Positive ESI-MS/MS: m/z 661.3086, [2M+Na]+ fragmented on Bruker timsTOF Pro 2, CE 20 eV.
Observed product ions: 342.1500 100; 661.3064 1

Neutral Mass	319.1595
Formula	C15H23F2NO4
Precursor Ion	C30H46F4N2NaO8+
